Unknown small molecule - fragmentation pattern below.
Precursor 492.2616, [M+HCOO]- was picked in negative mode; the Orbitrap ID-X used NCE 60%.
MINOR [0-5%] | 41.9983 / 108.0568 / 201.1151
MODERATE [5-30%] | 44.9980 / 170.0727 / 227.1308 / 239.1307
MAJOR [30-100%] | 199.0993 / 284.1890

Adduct [M+HCOO]- -> M = 492.2616 - 44.9982 = 447.2634 Da
5 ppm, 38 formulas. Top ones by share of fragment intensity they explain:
C26H33N5O2 -0.1 ppm, 100%
C21H34ClN9 +1.8 ppm, 100%
C23H34FN5O3 -2.6 ppm, 100%
C24H38N3O3P -3.8 ppm, 100%
While C26H33N5O2 and C21H34ClN9 explain an equal share of the peaks, the assignment goes to C26H33N5O2 (-0.1 ppm, RDBE 13).
How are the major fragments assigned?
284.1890 C16H22N5-, loss of C11H12O4
239.1307 C14H15N4-, loss of C13H19NO4
227.1308 C13H15N4-, loss of C14H19NO4
201.1151 C11H13N4-, loss of C16H21NO4
199.0993 C11H11N4-, loss of C16H23NO4
170.0727 C10H8N3-, loss of C17H26N2O4
41.9983 CNO-, loss of C26H34N4O3; cyanate
Everything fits 1-[3'-(CYCLOPENTYLAMINO)-1'H-SPIRO[PIPERIDINE-4,2'-PYRIDO[2,3-B]PYRAZIN]-1-YL]-2-(4-ETHOXYPHENYL)ETHAN-1-ONE, C26H33N5O2, SMILES c1cc(CC(=O)N2CCC3(CC2)Nc2cccnc2N=C3NC2CCCC2)ccc1OCC.
What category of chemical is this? Benzene and substituted derivatives
